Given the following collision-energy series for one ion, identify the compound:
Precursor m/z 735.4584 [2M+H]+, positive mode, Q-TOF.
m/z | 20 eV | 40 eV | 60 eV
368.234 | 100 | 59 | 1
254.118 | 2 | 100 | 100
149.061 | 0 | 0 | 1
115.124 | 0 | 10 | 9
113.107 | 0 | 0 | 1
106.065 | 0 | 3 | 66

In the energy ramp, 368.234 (C22H30N3O2+) starts as the base peak and 254.118 (C16H16NO2+) ends as it.
What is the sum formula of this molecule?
C22H29N3O2
Elucidated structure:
CCN1CCN(Cc2ccc(NC(=O)CCOc3ccccc3)cc2)CC1
Best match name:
N-{4-[(4-ethylpiperazin-1-yl)methyl]phenyl}-3-phenoxypropanamide
